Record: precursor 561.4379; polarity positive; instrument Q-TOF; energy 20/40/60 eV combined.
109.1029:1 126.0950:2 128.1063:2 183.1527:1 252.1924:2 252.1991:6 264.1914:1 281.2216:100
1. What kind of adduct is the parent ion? [2M+H]+
2. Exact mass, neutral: 280.2151
3. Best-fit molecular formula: C16H28N2O2
4. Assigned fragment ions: 281.2216 C16H29N2O2+
5. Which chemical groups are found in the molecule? amide; secondary amine
6. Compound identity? N-(2-cyclohexylethyl)-7-oxa-2-azaspiro[3.5]nonane-1-carboxamide
7. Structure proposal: C1(CCNC(=O)C2NCC23CCOCC3)CCCCC1
